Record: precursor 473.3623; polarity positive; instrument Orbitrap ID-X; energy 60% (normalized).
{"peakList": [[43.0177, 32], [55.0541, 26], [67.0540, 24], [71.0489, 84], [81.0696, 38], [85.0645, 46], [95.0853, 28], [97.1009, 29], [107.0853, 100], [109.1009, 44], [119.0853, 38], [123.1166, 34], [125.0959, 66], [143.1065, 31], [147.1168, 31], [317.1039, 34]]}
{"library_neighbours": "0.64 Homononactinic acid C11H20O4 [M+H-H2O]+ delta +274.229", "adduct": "[M+H-H2O]+", "candidate_formulas": "C30H50O5 (-0.5 ppm), C24H51N4O4P (+1.6 ppm), C34H50S (+4.6 ppm); 20 CHNOPSFCl formulas within 5 ppm", "formula": "C30H50O5", "fragments": "125.0959 C8H13O+, 107.0853 C8H11+, 71.0489 C4H7O+", "class": "Lipids and lipid-like molecules > Prenol lipids > Terpene glycosides", "np_class": "Terpenoids / Triterpenoids", "smiles": "CC(C)(O)C1CCC(C)(C2C(O)CC3(C)C4CC(O)C5C(C)(C)C(O)CCC56CC46CCC23C)O1", "name": "Cycloastragenol", "main_genus": "Astragalus"}
